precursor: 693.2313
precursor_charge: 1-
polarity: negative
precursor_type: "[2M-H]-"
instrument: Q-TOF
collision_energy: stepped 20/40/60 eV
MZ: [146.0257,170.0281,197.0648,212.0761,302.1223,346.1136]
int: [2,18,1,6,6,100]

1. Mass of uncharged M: 347.1191
2. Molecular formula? C18H21NO4S
3. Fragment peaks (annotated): 302.1223 C17H20NO2S-, 212.0761 C10H14NO2S-, 170.0281 C7H8NO2S-
4. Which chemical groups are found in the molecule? carboxylic acid, sulfonamide, benzene ring
5. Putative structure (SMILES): Cc1cc(C)c(C)c(S(=O)(=O)NCc2ccc(C(=O)O)cc2)c1C
6. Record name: 4-[(2,3,5,6-tetramethylbenzenesulfonamido)methyl]benzoic acid
